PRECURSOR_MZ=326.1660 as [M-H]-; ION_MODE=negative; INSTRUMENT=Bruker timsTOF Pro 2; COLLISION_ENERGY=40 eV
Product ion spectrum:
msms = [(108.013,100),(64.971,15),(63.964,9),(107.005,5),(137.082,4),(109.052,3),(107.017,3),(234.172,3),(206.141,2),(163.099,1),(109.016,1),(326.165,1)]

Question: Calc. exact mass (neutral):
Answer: 327.1729
Question: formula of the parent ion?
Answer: C14H24N5O2S-
Question: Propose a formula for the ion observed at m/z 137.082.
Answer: C6H9N4-
Question: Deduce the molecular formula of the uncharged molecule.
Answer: C14H25N5O2S
Question: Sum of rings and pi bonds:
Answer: 5
Question: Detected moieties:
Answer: aniline nitrogen, sulfonamide, pyrrolidine
Question: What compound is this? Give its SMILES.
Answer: C1(c2nnc(N3CCC(S(=O)(=O)NCC)C3)n2CC)CCC1
